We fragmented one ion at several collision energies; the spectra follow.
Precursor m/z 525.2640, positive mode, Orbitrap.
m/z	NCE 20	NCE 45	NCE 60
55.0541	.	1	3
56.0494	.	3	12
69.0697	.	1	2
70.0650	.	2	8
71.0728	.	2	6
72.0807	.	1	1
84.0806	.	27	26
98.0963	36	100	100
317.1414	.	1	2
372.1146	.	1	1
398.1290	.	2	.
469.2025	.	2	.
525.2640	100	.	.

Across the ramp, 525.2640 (C27H37N6O3S+) is the base peak at the low end and 98.0963 (C6H12N+) at the high end.
1. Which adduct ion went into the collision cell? [M+H]+
2. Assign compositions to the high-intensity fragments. 98.0963 C6H12N+; 84.0806 C5H10N+; 56.0494 C3H6N+
3. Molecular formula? C27H36N6O3S
4. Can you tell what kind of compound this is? Benzene and substituted derivatives / Benzenesulfonamides
5. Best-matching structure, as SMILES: Cc1cnc(Nc2ccc(OCCN3CCCC3)cc2)nc1Nc1cccc(S(=O)(=O)NC(C)(C)C)c1
6. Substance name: Fedratinib
